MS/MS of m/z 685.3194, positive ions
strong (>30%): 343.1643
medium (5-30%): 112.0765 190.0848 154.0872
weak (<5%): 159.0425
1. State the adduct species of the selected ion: [2M+H]+
2. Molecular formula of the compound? C17H21F3N2O2
3. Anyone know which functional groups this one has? amide, lactam, benzene ring, trifluoromethyl
4. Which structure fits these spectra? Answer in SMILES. CN(C(=O)CC1CCCCC(=O)N1)C(c1ccccc1)C(F)(F)F
5. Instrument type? Bruker timsTOF Pro 2
6. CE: 20/40/60 eV combined
7. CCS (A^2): 245.9
